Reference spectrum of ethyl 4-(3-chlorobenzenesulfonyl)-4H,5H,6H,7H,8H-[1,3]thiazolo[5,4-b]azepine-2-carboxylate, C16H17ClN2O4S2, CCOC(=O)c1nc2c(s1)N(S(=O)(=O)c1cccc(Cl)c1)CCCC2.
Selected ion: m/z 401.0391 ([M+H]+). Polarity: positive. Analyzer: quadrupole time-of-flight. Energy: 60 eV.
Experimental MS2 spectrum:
125.030	999
151.033	430
152.041	401
109.994	369
124.013	267
137.017	115
97.001	113
94.066	100
158.968	98
130.972	98
119.061	98
Ion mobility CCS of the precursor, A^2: 187.4
